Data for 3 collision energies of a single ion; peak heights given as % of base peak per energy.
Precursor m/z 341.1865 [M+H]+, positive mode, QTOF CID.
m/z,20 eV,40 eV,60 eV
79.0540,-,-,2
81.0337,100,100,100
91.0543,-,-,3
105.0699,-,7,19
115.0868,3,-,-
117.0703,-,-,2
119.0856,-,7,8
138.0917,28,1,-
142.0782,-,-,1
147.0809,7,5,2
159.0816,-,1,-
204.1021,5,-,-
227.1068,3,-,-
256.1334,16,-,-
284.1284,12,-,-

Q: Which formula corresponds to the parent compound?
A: C20H24N2O3
Q: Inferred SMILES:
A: Cc1ccc(CCC(=O)NCC(=O)N(Cc2ccco2)C2CC2)cc1
